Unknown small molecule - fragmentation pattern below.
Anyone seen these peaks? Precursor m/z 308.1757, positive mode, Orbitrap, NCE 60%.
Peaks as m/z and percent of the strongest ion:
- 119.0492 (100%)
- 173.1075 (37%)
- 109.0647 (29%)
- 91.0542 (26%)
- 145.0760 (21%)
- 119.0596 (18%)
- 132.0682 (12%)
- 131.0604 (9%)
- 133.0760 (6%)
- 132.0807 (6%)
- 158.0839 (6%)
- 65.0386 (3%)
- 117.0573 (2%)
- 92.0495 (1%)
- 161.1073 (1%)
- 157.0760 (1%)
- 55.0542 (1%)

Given [M+H]+, one obtains M = 308.1757 - 1.0073 = 307.1684 Da.
Formula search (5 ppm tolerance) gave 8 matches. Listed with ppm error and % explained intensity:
C19H21N3O -0.1 ppm, 94%
C16H22FN3O2 -3.8 ppm, 94%
C12H18FN9 +4.9 ppm, 47%
Result: C19H21N3O (-0.1 ppm, RDBE 11). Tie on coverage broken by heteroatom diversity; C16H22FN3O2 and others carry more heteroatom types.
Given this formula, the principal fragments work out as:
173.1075 C11H13N2+, loss of C8H9NO
145.0760 C9H9N2+, loss of C10H13NO
132.0682 C8H8N2+, loss of C11H14NO
119.0492 C8H7O+, loss of C11H15N3
91.0542 C7H7+, loss of C12H15N3O
Output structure CCCn1c(CNC(=O)c2cccc(C)c2)nc2ccccc21, formula C19H21N3O.
